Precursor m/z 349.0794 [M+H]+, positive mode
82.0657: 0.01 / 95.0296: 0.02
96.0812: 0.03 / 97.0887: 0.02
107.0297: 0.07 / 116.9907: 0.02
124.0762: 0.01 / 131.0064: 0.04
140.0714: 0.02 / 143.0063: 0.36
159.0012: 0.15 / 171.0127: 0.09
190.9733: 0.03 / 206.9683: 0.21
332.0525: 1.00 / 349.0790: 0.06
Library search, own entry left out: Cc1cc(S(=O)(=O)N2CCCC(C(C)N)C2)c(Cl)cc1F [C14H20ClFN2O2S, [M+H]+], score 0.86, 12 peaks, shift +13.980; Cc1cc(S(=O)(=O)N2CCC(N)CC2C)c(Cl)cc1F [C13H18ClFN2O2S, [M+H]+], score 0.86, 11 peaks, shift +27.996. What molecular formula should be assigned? C14H18ClFN2O3S. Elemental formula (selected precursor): C14H19ClFN2O3S+. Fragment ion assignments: 332.0525 C14H16ClFNO3S+; 206.9683 C7H5ClFO2S+; 143.0063 C7H5ClF+. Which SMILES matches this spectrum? Cc1cc(S(=O)(=O)N2CCCC(CC(N)=O)C2)c(Cl)cc1F. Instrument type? Bruker timsTOF Pro 2. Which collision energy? stepped 20/40/60 eV. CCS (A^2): 171.8.
